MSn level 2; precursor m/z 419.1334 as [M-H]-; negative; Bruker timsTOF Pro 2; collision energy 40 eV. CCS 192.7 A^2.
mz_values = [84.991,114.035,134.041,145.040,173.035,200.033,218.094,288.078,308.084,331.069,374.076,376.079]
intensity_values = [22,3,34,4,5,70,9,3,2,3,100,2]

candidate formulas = C20H19F3N4O3 (-0.6 ppm), C21H28Cl2F2O2 (-6.6 ppm), C19H21FN4O6 (-9.1 ppm); 198 CHNOPSFCl formulas within 10 ppm
formula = C20H19F3N4O3
fragments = 374.076 C18H11F3N3O3-, 200.033 C9H5F3NO-, 84.991 CF3O-
smiles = CN(C)C(=O)Nc1cccc(CNC(=O)c2cc3c(OC(F)(F)F)cccc3[nH]2)c1
